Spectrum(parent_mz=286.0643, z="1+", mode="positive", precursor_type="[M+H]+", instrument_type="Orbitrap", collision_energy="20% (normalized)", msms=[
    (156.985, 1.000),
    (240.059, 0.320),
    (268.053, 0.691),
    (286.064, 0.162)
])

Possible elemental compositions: C13H13ClFNO3 (+0.8 ppm), C14H8F5N (-2.3 ppm), C22H7N (-2.9 ppm); 20 CHNOPSFCl formulas within 5 ppm. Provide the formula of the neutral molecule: C13H13ClFNO3. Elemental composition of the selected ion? C13H14ClFNO3+. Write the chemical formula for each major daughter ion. 268.053 C13H12ClFNO2+, 240.059 C12H12ClFNO+, 156.985 C7H3ClFO+. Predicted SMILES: O=C(O)C1CCCN(C(=O)c2c(F)cccc2Cl)C1.
